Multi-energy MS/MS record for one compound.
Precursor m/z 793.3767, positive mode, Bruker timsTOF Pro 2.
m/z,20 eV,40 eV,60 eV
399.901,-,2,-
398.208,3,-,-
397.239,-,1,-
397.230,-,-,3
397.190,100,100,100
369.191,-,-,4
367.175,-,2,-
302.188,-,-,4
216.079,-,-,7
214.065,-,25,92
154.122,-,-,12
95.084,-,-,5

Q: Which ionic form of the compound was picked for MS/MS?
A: [2M+H]+
Q: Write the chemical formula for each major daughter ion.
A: 397.190 C18H29N4O4S+; 154.122 C9H16NO+
Q: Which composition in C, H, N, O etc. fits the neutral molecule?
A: C18H28N4O4S
Q: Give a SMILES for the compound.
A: Cn1ncc2c1CCN(S(C)(=O)=O)C2C(=O)N1CCOCC2(CCCC2)C1
